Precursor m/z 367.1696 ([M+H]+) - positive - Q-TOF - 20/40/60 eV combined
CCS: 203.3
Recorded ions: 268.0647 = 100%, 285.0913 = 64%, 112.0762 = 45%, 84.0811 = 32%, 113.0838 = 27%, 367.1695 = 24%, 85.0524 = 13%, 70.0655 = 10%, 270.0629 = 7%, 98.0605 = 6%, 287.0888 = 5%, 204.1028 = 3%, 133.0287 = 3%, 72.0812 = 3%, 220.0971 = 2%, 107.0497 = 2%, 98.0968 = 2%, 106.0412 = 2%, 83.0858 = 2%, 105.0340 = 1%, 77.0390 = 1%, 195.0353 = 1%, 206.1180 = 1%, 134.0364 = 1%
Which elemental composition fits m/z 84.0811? C5H10N+. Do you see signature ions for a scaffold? 70.0655 = pyrrolinium (proline/pyrrolidine immonium). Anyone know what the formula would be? C18H26N2O4S. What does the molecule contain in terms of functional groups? amide; sulfonamide; benzene ring; pyrrolidine. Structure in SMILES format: O=C(COc1ccc(S(=O)(=O)NC2CCCCC2)cc1)N1CCCC1. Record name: N-cyclohexyl-4-[2-oxo-2-(pyrrolidin-1-yl)ethoxy]benzene-1-sulfonamide.
